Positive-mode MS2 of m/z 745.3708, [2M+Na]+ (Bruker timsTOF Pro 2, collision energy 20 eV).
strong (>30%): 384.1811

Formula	C21H23N5O
Precursor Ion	C42H46N10NaO2+
